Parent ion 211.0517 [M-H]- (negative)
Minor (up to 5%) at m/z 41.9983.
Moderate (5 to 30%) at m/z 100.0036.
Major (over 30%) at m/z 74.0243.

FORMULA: C9H9FN2O3
PRECURSOR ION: C9H8FN2O3-
DIAGNOSTIC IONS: 74.0243 = glycinate, 41.9983 = cyanate
SMILES: OC(=O)CNC(=O)Nc1ccccc1F
NAME: 2-{[(2-fluorophenyl)carbamoyl]amino}acetic acid
INSTRUMENT: Orbitrap ID-X, MSn scans merged into one pseudo-MS2
COLLISION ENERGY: merged NCE 15/20/40/60
